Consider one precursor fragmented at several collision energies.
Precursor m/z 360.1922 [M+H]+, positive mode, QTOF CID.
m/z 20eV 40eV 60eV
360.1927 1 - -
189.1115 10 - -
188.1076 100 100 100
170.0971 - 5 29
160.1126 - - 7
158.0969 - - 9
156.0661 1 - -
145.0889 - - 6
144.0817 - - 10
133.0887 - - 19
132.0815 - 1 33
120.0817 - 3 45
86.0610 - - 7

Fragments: 188.1076 C12H14NO+, 170.0971 C12H12N+, 133.0887 C9H11N+, 132.0815 C9H10N+, 120.0817 C8H10N+
Formula: C19H25N3O4
Smiles: CC(=O)N1CC(O)CC1C(=O)NC(C)c1ccc(N2CCCC2=O)cc1
